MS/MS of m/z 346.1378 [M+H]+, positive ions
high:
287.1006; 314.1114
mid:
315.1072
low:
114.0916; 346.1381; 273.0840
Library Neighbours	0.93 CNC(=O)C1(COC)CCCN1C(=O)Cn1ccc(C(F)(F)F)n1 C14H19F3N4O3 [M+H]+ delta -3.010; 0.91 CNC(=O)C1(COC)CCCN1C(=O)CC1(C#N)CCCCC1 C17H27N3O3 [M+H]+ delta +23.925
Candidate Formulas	C11H24ClN3O7 (+0.7 ppm), C15H18F3N3O3 (+1.4 ppm), C10H22ClF2N7S (-2.5 ppm), C23H17F2N (-6.9 ppm), C13H18ClF2N7 (+7.2 ppm); 67 CHNOPSFCl formulas within 10 ppm
Formula	C15H18F3N3O3
Smiles	C(=O)(c1ncccc1C(F)(F)F)N1CCCC1(COC)C(=O)NC
Instrument	Bruker timsTOF Pro 2
Collision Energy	20 eV
Ccs	169.0
